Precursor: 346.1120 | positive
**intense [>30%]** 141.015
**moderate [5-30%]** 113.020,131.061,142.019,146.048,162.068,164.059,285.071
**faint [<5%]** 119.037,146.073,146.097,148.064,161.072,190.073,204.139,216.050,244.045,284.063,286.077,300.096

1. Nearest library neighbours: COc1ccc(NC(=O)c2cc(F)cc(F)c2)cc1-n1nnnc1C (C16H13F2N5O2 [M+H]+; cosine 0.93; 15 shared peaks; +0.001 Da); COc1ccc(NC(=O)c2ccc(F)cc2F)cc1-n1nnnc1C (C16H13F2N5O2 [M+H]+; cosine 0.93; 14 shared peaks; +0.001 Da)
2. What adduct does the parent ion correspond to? [M+H]+
3. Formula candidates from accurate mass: C13H14F3N5O3 (-0.4 ppm), C16H13F2N5O2 (+2.9 ppm), C16H16FN5OS (-3.6 ppm), C8H18ClF2N9S (-4.4 ppm), C13H17ClF5N3 (+4.7 ppm); 72 CHNOPSFCl formulas within 10 ppm
4. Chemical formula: C16H13F2N5O2
5. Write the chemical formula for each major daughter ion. 141.015 C7H3F2O+, 113.020 C6H3F2+
6. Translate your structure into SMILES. N(C(=O)c1ccc(F)c(F)c1)c1ccc(OC)c(-n2nnnc2C)c1
7. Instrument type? Bruker timsTOF Pro 2
8. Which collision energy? 40 eV
9. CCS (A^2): 186.1
